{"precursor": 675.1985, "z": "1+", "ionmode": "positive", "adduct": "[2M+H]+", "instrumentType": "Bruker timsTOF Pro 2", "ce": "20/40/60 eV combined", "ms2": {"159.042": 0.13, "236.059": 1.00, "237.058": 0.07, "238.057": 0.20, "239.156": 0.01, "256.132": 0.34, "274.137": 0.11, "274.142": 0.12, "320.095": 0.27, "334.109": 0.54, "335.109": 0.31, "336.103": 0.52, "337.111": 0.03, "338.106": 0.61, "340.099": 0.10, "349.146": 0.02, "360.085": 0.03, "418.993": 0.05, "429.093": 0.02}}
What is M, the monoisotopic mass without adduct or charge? 337.0959. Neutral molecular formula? C14H18F3NO3S.
